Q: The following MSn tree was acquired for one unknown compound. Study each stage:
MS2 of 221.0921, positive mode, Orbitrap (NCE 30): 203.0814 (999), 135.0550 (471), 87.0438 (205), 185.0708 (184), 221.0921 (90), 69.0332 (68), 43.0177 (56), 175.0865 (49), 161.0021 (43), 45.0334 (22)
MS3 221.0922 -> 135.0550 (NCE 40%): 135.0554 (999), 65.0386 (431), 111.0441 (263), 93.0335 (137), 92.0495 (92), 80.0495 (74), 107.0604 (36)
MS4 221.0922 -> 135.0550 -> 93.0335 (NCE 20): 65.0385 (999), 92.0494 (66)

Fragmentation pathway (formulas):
C11H13N2O3+ -(C4H6O2)-> C7H7N2O+ -(CH2N2)-> C6H5O+
Note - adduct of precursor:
[M+H]+
Deduce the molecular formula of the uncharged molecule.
C11H12N2O3
Write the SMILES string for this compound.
O=C(O)CCCNc1nc2ccccc2o1
Annotated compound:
4-[(1,3-benzoxazol-2-yl)amino]butanoic acid
